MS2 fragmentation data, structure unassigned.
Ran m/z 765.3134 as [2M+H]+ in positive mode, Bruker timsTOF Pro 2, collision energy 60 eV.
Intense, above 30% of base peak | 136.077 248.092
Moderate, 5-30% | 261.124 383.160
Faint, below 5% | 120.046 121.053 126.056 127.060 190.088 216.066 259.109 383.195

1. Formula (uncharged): C21H22N2O5
2. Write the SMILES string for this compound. COc1ccccc1N1CC(C(=O)N2CCOc3cc(O)ccc3C2)CC1=O
3. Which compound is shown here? 4-(8-hydroxy-2,3,4,5-tetrahydro-1,4-benzoxazepine-4-carbonyl)-1-(2-methoxyphenyl)pyrrolidin-2-one
